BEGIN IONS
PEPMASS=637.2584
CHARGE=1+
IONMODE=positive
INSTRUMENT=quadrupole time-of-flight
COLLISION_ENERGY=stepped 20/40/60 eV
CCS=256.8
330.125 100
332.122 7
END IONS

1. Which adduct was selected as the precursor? [2M+Na]+
2. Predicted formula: C15H21N3O2S
3. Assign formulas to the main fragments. 330.125 C15H21N3NaO2S+
4. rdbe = 7
